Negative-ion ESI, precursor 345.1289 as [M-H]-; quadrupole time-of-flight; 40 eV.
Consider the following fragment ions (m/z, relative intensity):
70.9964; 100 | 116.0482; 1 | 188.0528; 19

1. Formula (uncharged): C18H22N2O3S
2. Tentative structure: CCN(CC(C)C(=O)O)C(=O)c1sc(Cc2ccccc2)nc1C
